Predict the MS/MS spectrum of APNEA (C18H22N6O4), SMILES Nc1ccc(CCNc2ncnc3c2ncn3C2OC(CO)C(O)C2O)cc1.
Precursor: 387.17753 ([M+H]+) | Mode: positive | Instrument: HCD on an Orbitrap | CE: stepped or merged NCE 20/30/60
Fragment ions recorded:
mz:103.05383 int:3
mz:120.08041 int:100
mz:136.06157 int:6
mz:255.13526 int:82
mz:387.17752 int:10
